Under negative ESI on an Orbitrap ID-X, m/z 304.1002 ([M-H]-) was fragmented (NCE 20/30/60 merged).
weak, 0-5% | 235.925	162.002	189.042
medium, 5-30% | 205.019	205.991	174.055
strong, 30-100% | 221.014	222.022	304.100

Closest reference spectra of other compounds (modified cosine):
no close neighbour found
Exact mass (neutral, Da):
305.1086
What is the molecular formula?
C16H19NO3S
Give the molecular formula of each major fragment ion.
222.022 C10H8NO3S-; 221.014 C10H7NO3S-; 205.991 C9H4NO3S-; 205.019 C10H7NO2S-; 174.055 C10H8NO2-; 162.002 C8H4NOS-
Identify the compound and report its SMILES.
Cn1c(=O)c([S+]([O-])C2CCCCC2)c(O)c2ccccc21
